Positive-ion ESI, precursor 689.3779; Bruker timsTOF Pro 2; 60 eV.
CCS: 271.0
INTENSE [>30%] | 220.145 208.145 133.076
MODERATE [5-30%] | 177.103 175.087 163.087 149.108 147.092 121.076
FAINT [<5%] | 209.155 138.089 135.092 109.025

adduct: [2M+H]+
formula: C18H24N4O3
precursor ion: C36H49N8O6+
smiles: C(NC(=O)c1occc1C)C1CCC(=O)N(CC)C1c1cnn(C)c1
name: N-{[(2S,3R)-1-ethyl-2-(1-methyl-1H-pyrazol-4-yl)-6-oxopiperidin-3-yl]methyl}-3-methylfuran-2-carboxamide
